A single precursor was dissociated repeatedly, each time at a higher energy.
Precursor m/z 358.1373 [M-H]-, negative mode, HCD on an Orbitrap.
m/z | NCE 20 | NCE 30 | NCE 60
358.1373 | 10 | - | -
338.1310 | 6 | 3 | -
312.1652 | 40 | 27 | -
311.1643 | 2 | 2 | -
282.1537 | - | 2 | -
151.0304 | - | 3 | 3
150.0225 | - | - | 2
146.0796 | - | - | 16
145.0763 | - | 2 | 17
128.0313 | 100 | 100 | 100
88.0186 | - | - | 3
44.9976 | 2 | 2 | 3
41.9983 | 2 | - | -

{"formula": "C19H19F2N3O2", "smiles": "Cc1ccc(N2CC(CNC(=O)Nc3c(F)cccc3F)CC2=O)cc1"}
